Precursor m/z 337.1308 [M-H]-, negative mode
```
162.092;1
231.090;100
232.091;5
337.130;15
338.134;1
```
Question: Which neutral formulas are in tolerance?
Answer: C18H18N4O3 (+0.6 ppm), C11H24ClN6O2P (-1.8 ppm), C15H22N4O3S (-9.4 ppm); 56 CHNOPSFCl formulas within 10 ppm
Question: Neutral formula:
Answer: C18H18N4O3
Question: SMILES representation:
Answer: n1cc(C(=O)N2Cc3ccccc3OCC2C)c(O)c2cnn(C)c12
Question: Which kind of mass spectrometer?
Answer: Bruker timsTOF Pro 2
Question: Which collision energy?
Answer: 20 eV
Question: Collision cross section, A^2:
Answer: 181.2
